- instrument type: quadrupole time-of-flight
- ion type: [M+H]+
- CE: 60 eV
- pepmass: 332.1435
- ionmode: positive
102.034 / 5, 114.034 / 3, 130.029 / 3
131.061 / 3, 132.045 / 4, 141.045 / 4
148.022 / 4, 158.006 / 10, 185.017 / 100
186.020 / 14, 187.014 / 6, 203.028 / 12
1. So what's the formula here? C17H21N3O2S
2. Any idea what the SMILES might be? CN(CC1CCCOC1)C(=O)Nc1csnc1-c1ccccc1
